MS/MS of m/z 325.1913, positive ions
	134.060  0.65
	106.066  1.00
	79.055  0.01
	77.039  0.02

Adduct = [M+H]+
Candidate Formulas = C20H24N2O2 (+0.8 ppm), C12H29ClN6S (-7.0 ppm), C14H29ClN2O4 (+7.5 ppm), C18H23F3N2 (+8.3 ppm), C8H21F5N8 (+9.5 ppm); 28 CHNOPSFCl formulas within 10 ppm
Formula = C20H24N2O2
Precursor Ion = C20H25N2O2+
Smiles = COc1ccc(C2CCN(Cc3ccc(C(N)=O)cc3)CC2)cc1
Instrument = Bruker timsTOF Pro 2
Collision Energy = 40 eV
Ccs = 189.9
